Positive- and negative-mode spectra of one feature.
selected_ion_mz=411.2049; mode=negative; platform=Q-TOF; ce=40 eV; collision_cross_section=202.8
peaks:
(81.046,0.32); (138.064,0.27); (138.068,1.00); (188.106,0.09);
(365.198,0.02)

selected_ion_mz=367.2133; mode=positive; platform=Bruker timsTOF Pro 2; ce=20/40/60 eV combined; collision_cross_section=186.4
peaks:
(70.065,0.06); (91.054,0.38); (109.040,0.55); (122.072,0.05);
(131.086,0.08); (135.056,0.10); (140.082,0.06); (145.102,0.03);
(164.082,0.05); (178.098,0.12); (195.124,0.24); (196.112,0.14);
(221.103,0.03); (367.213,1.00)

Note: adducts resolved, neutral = 366.2067 from 411.2049 as [M+HCOO]-, 366.2060 from 367.2133 as [M+H]+.
Formula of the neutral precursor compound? C21H26N4O2. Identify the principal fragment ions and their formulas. from the [M+H]+ precursor, 196.112 C14H14N+; 195.124 C9H15N4O+; 178.098 C9H12N3O+; 109.040 C5H5N2O+; 91.054 C7H7+. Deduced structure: Cc1cc(C(=O)N(C)C2CN(C(=O)CC3CC3Cc3ccccc3)C2)[nH]n1.
